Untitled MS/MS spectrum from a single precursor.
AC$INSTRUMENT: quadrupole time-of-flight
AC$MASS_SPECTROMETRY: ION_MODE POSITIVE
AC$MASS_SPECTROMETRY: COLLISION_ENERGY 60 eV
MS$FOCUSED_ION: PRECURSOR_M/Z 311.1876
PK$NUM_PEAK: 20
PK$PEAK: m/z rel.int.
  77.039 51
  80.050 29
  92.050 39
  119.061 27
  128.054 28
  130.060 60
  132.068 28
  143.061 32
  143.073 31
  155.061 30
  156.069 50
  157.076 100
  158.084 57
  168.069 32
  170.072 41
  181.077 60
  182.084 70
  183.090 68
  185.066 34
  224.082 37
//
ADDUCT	[M+H]+
FORMULA	C18H22N4O
SMILES	CCN(C(=O)Nc1c2c(nn1-c1ccccc1)CCC2)C1CC1
